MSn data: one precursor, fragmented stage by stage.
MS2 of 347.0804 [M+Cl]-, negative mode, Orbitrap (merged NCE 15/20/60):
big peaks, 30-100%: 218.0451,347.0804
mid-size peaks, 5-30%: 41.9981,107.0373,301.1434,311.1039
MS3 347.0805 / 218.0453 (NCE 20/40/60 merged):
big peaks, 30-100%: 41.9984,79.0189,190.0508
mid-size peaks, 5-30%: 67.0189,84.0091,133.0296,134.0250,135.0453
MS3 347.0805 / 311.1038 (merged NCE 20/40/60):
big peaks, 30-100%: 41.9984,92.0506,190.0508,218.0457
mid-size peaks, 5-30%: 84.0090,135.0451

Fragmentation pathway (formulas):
C17H16ClN2O4-, minus C6H8ClN gives C11H8NO4-
C17H16ClN2O4-, minus ClH gives C17H15N2O4-
Which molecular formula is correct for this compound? C17H16N2O4
Any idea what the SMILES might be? O=C(NCC(O)c1ccc(-c2ccco2)o1)Nc1ccccc1
